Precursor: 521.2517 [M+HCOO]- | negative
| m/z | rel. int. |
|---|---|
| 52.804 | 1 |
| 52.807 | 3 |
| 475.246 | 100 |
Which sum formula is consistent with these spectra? C26H32N6O3. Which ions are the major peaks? 475.246 C26H31N6O3-. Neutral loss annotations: CH2O2 (formic acid from the adduct) to 475.246. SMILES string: NC(=O)C1CCCN(c2ccc(C(=O)Nc3ccc(N4CCN(C(=O)C5CC5)CC4)nc3)cc2)C1. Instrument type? Orbitrap ID-X. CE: 15% (normalized).
